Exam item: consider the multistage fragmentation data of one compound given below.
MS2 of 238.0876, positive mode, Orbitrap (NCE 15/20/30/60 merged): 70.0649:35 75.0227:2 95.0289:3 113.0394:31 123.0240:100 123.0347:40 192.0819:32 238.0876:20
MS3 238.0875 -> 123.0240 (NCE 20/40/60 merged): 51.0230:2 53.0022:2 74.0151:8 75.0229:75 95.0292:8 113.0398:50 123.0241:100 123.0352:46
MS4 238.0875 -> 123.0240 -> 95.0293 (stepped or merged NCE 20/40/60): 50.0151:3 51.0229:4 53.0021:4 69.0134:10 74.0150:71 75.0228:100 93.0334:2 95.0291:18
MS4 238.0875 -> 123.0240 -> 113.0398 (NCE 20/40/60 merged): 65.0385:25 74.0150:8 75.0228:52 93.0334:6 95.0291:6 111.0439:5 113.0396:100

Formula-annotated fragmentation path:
C12H13FNO3+ -(C5H9NO2)-> C7H4FO+ -(CO)-> C6H4F+
1. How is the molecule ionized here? [M+H]+
2. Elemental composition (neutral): C12H12FNO3
3. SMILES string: O=C(O)C1CCCN1C(=O)c1ccc(F)cc1
